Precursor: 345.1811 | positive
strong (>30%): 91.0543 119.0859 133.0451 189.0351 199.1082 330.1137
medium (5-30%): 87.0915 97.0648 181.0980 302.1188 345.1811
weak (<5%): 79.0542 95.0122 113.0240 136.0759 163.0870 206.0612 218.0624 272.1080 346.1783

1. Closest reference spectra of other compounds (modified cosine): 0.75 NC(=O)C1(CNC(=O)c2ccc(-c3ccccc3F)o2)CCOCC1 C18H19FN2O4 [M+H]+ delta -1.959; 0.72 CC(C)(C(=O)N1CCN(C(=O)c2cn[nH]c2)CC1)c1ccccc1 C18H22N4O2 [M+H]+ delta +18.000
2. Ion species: [M+H]+
3. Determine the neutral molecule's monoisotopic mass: 344.1736
4. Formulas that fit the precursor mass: C19H24N2O4 (+0.6 ppm), C15H31F2O2PS (-3.5 ppm), C12H21FN8O3 (+5.1 ppm); 52 CHNOPSFCl formulas within 10 ppm
5. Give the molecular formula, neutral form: C19H24N2O4
6. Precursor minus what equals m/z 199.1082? C10H10O
7. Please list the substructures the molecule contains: carboxylic acid, amide, benzene ring, piperazine
8. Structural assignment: CC(C)(C(=O)N1CCN(C(=O)C2(C(=O)O)CC2)CC1)c1ccccc1
9. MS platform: Bruker timsTOF Pro 2
10. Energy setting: stepped 20/40/60 eV
11. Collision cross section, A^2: 180.1
